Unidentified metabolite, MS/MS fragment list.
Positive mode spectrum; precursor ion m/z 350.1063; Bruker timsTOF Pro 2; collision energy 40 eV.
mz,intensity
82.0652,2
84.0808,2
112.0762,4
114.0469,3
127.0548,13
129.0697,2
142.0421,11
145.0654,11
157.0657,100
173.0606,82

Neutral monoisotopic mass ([M+H]+): 350.1063 - 1.0073 = 349.0990 Da
84 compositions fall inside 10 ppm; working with C17H19NO5S (+1.8 ppm; RDBE 9).
Working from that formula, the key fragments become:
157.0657 C11H9O+, loss of C6H11NO4S
145.0654 C10H9O+, loss of C7H11NO4S
142.0421 C10H6O+, loss of C7H14NO4S
127.0548 C10H7+, loss of C7H13NO5S
112.0762 C6H10NO+, loss of C11H10O4S
Rough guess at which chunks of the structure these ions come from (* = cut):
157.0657 *c1ccc(OC)c2ccccc12
145.0654 *Oc1ccc(*)c2ccccc12
142.0421 *Oc1ccc(*)c2ccccc12
127.0548 *c1ccc(*)c2ccccc12
Compound: 1-[(4-methoxynaphthalen-1-yl)sulfonyl]piperidine-4-carboxylic acid. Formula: C17H19NO5S. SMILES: c1(S(=O)(=O)N2CCC(C(=O)O)CC2)ccc(OC)c2ccccc12.
